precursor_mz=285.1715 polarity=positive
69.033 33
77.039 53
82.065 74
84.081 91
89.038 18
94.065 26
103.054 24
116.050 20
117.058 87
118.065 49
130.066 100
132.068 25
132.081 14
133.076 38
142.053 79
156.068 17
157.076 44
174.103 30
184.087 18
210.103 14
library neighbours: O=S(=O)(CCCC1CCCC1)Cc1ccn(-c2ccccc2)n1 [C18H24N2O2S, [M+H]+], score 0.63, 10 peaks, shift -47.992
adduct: [M+H]+
neutral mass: 284.1637
formula: C16H20N4O
fragments: 157.076 C10H9N2+; 142.053 C9H6N2+; 84.081 C5H10N+; 82.065 C5H8N+; 77.039 C6H5+
smiles: Cc1cc(NC(=O)C2CCN(C)C2)nn1-c1ccccc1
name: 1-methyl-N-(5-methyl-1-phenyl-1H-pyrazol-3-yl)pyrrolidine-3-carboxamide
instrument: Bruker timsTOF Pro 2
collision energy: 60 eV
ccs: 172.1
